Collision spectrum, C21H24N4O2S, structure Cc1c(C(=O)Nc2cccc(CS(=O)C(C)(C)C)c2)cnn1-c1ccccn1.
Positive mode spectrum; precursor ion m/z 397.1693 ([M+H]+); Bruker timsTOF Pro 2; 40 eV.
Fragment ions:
big peaks: m/z 132.0450 186.0672 291.1251
mid-size peaks: m/z 184.0512
small peaks: m/z 160.0882 187.0871 197.0715 273.1145
Collision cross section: 215.6
